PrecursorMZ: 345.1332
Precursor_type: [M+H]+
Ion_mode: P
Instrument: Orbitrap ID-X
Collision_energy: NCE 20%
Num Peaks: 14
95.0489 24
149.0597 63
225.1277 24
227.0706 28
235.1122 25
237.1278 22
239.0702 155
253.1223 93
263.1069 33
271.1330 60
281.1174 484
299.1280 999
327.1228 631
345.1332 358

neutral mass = 344.1260
precursor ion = C19H21O6+
fragments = 327.1228 C19H19O5+, 299.1280 C18H19O4+, 281.1174 C18H17O3+, 271.1330 C17H19O3+, 263.1069 C18H15O2+, 253.1223 C17H17O2+, 239.0702 C15H11O3+, 149.0597 C9H9O2+
neutral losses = H2O (water) to 327.1228, CH2O2 (formic acid (or H2O + CO)) to 299.1280
formula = C19H20O6
rdbe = 10
class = Gamma butyrolactones
np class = Terpenoids > Diterpenoids
groups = lactone, alcohol, furan
name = Teucrin A
smiles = O1C(=O)C2=C3C1C(O)C(C)C1(CC(c4ccoc4)OC1=O)C3CCC2
